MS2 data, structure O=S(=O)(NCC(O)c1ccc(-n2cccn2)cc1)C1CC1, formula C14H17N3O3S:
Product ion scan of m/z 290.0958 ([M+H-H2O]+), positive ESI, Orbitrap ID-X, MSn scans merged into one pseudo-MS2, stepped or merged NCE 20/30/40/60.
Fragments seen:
intense [>30%]: 157.0759, 184.0869, 290.0957 | moderate [5-30%]: 89.0384, 116.0493, 130.0650, 158.0838, 185.0947
